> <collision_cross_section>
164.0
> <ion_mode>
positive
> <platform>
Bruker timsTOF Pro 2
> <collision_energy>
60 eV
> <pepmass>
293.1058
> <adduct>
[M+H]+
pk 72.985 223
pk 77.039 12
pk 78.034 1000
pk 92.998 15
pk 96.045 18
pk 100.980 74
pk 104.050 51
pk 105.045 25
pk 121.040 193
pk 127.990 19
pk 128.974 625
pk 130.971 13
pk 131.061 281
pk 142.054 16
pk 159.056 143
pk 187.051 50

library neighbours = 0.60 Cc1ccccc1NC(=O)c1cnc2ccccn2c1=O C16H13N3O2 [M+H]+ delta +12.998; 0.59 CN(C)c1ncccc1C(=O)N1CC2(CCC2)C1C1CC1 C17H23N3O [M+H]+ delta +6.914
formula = C15H17ClN2O2
rdbe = 8
smiles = CC(C)(C)CN(C(=O)c1ccc(Cl)o1)c1ccccn1
